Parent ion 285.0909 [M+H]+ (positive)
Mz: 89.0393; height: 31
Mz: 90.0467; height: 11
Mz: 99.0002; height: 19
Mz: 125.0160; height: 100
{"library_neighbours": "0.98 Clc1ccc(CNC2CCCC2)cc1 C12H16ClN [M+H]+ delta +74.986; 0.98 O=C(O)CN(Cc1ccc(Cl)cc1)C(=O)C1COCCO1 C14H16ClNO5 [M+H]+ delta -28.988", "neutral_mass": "284.0829", "formula": "C15H13ClN4", "fragments": "125.0160 C7H6Cl+; 90.0467 C7H6+; 89.0393 C7H5+", "diagnostic_ions": "125.0160 = chlorobenzyl", "groups": "benzene ring; pyrimidine; aryl chloride", "smiles": "Nc1nc(NCc2ccc(Cl)cc2)c2ccccc2n1", "instrument": "Bruker timsTOF Pro 2", "collision_energy": "60 eV", "ccs": "169.8"}
